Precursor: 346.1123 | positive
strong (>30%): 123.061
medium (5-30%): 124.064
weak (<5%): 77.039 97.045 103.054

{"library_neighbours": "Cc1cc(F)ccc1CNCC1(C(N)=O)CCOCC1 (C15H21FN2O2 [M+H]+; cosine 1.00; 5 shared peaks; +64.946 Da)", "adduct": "[M+H]+", "neutral_mass": "345.1044", "candidate_formulas": "C20H21Cl2N (-0.2 ppm), C15H18ClF2N3O2 (-1.6 ppm), C18H17ClFN3O (+1.8 ppm); 71 CHNOPSFCl formulas within 10 ppm", "formula": "C18H17ClFN3O", "diagnostic_ions": "77.039 = phenyl", "smiles": "Cc1cc(CNC(C)c2noc(-c3ccc(Cl)cc3)n2)ccc1F", "instrument": "Bruker timsTOF Pro 2", "collision_energy": "40 eV", "ccs": "188.2"}
